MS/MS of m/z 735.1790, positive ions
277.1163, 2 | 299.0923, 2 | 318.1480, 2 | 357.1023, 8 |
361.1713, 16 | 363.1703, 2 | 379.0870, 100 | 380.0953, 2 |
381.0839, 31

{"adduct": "[2M+Na]+", "formula": "C16H21ClN2O3S", "instrument": "Bruker timsTOF Pro 2", "collision_energy": "40 eV", "ccs": "245.6"}
